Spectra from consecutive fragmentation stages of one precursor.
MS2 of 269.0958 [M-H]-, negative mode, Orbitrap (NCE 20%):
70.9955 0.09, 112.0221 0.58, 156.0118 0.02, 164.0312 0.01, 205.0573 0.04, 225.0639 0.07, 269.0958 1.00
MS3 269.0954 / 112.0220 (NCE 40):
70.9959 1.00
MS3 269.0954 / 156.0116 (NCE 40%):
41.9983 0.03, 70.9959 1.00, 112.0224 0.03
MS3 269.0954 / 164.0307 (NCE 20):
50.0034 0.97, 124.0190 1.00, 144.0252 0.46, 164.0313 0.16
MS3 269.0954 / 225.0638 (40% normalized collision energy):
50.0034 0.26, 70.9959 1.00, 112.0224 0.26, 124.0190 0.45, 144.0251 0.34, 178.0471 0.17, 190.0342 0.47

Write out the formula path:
C12H17N2O3S-, minus C7H11NO3 gives C5H6NS-
Question: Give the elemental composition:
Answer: C12H18N2O3S
Question: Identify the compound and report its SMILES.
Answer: Cc1nc(C)c(C(=O)NC(C)(C(=O)O)C(C)C)s1
